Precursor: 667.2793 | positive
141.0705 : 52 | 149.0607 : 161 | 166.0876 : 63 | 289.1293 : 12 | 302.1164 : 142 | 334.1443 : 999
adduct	[2M+H]+
neutral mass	333.1365
formula	C21H19NO3
smiles	COC(=O)c1ccc(CNC(=O)Cc2ccc3ccccc3c2)cc1
instrument	Bruker timsTOF Pro 2
collision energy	40 eV
ccs	255.8
